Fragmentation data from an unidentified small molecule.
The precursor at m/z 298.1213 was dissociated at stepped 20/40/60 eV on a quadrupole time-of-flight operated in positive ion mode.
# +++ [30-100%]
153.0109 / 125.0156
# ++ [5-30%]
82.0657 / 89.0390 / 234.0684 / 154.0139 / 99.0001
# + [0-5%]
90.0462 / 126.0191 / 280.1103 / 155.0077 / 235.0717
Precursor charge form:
[M+H]+
Neutral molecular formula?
C15H20ClNO3
SMILES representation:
O(CC)C1CC(O)(CNC(=O)c2cccc(C)c2Cl)C1
